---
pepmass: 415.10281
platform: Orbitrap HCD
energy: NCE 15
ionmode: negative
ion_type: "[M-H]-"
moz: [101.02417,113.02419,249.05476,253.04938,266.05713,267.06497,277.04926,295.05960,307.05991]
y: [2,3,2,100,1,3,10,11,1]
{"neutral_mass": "416.1107", "fragments": "295.05960 C17H11O5-; 277.04926 C17H9O4-; 267.06497 C16H11O4-; 253.04938 C15H9O4-", "neutral_losses": "C6H10O5 (an anhydrohexose) to 253.04938", "diagnostic_ions": "113.02419 = hexuronic-acid or hexose ring fragment", "formula": "C21H20O9", "class": "Benzenoids > Anthracenes > Anthraquinones", "np_class": "Polyketides / Polycyclic aromatic polyketides", "groups": "ketone; phenol; alcohol; glycoside; benzene ring", "smiles": "Cc1cc(OC2OC(CO)C(O)C(O)C2O)c2c(c1)C(=O)c1cccc(O)c1C2=O", "name": "Chrysophanein", "reported_from": "Picramnia latifolia"}
